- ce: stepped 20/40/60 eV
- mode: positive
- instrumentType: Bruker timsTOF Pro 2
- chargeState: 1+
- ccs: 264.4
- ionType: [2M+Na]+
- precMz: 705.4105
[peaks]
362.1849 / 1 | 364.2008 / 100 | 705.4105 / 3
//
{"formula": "C20H27N3O2", "precursor_ion": "C40H54N6NaO4+", "rdbe": "9"}
